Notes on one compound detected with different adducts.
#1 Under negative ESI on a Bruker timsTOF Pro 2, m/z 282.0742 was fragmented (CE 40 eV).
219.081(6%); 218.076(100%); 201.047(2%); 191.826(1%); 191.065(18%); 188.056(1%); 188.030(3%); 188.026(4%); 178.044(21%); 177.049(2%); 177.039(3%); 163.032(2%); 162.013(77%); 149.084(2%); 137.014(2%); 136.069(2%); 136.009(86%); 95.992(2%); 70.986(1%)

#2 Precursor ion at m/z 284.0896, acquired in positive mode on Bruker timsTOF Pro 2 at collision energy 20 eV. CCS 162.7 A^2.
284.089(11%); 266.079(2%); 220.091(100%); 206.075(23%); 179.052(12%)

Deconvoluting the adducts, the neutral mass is 283.0815 from 282.0742 as [M-H]-, 283.0823 from 284.0896 as [M+H]+.
Chemical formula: C12H17N3OS2
Dominant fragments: from the [M+H]+ precursor, 220.091 C11H14N3S+; 206.075 C10H12N3S+
Give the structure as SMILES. Cc1nc(NCC(C)S(C)=O)c2c(C)csc2n1
